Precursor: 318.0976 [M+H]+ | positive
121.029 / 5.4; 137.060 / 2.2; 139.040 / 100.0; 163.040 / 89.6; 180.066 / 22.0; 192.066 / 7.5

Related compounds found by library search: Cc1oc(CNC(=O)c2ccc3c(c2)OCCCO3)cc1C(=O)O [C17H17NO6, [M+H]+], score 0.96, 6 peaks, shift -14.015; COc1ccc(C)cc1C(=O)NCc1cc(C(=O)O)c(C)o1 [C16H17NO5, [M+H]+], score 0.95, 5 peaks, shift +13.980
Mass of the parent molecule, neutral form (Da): 317.0899
Which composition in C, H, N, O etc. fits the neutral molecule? C16H15NO6
What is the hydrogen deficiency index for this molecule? 10
Give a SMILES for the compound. Cc1oc(CNC(=O)c2ccc3c(c2)OCCO3)cc1C(=O)O
Instrument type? Bruker timsTOF Pro 2
CE: 20 eV
Collision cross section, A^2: 178.7
